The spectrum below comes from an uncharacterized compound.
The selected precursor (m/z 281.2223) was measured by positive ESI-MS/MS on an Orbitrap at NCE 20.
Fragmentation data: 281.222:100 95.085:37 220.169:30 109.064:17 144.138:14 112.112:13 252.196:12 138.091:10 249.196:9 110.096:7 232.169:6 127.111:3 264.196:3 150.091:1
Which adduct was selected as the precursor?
[M+H]+
What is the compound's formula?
C16H28N2O2
Structure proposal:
COC1CCC(CNC(=O)C2NCC23CCCC3)CC1
